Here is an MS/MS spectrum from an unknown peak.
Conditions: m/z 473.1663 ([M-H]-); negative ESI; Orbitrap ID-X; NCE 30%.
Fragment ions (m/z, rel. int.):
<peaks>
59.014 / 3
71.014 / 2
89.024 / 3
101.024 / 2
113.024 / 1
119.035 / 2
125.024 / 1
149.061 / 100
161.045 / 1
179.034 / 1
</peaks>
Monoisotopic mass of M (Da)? 474.1737. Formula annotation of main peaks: 149.061 C9H9O2-, 89.024 C3H5O3-. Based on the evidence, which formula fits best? C21H30O12. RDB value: 7. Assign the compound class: Organooxygen compounds / Carbohydrates and carbohydrate conjugates. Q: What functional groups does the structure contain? alcohol, glycoside, benzene ring. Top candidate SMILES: C=CCc1ccc(OC2OC(CO)C(O)C(O)C2O)c(OC2OC(CO)C(O)C(O)C2O)c1. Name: 3,4-Dihydroxyallylbenzene 3,4-di-O-glucoside. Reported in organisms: Piper retrofractum, Alpinia officinarum.
